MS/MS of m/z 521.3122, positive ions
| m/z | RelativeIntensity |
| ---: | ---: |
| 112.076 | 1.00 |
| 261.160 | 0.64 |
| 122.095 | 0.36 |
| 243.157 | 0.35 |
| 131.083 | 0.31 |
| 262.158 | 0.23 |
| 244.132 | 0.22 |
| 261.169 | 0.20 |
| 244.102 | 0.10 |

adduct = [2M+H]+
formula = C15H20N2O2
fragments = 261.160 C15H21N2O2+; 244.132 C15H18NO2+; 122.095 C8H12N+; 112.076 C6H10NO+
smiles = Cc1ccc(NC(=O)C2CCCCC(=O)N2)c(C)c1
instrument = Bruker timsTOF Pro 2
collision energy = 40 eV
ccs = 229.2
